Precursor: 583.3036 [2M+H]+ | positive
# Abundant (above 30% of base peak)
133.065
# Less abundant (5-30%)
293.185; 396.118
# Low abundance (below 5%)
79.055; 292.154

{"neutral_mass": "291.1471", "formula": "C16H21NO4", "fragments": "292.154 C16H22NO4+; 133.065 C9H9O+", "rdbe": "7", "groups": "carboxylic acid, amide, benzene ring", "smiles": "Cc1cccc(C(=O)N(CC(=O)O)C2CCOCC2)c1C", "instrument": "Bruker timsTOF Pro 2", "collision_energy": "40 eV", "ccs": "235.0"}
